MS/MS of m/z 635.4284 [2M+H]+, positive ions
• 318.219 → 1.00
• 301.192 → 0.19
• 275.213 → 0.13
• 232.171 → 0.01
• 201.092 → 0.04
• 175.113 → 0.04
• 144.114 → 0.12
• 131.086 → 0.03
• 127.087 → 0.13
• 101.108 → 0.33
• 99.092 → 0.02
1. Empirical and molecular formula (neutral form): C18H27N3O2
2. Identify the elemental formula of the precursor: C36H55N6O4+
3. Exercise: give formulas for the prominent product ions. 318.219 C18H28N3O2+, 301.192 C18H25N2O2+, 275.213 C17H27N2O+, 175.113 C12H15O+, 144.114 C6H14N3O+, 131.086 C10H11+, 127.087 C6H11N2O+, 101.108 C5H13N2+
4. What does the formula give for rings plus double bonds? 7
5. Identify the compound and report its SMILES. Cc1ccc(CCCCC(=O)N2CCCN(C(N)=O)CC2)cc1
6. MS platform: Bruker timsTOF Pro 2
7. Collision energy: stepped 20/40/60 eV
8. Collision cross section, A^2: 241.0
